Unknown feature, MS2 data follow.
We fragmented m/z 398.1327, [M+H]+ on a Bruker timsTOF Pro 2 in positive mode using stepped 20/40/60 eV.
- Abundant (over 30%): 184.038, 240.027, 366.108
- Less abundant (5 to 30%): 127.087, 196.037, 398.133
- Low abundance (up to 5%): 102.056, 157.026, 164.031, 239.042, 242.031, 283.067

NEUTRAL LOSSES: CH4O (methanol) to 366.108
FORMULA: C18H18F3N3O4
GROUPS: amide, methoxy, carbamate, benzene ring, pyridine, piperazine, trifluoromethyl
SMILES: COC(=O)N1CCN(C(=O)c2cc3ccc(C(F)(F)F)cc3[nH]c2=O)CC1C
